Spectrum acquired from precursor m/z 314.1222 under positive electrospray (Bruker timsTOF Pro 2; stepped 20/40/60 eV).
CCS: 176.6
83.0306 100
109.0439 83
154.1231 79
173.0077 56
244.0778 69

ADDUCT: [M+H]+
NEUTRAL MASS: 313.1148
FORMULA: C15H20FNO3S
FRAGMENTS: 173.0077 C7H6FO2S+, 109.0439 C7H6F+
GROUPS: sulfonamide; benzene ring; aryl fluoride
SMILES: Cc1cc(S(=O)(=O)N(CC2CCOC2)C2CC2)ccc1F
